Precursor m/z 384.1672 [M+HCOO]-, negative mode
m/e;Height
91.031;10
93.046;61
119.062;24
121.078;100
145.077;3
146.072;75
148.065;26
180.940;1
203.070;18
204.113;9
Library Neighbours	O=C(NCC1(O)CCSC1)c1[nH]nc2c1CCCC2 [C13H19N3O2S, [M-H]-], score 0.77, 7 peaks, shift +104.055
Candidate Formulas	C18H21N5O2 (-1.6 ppm), C10H26ClN9S (-9.0 ppm), C13H27FN3O4P (-9.8 ppm); 31 CHNOPSFCl formulas within 10 ppm
Formula	C18H21N5O2
Precursor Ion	C19H22N5O4-
Fragments	146.072 C8H8N3-; 121.078 C7H9N2-; 93.046 C5H5N2-
Smiles	c1ccc(N2CCCC(NC(=O)c3[nH]nc4c3CCCC4)C2=O)cn1
Instrument	Bruker timsTOF Pro 2
Collision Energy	60 eV
Ccs	264.8
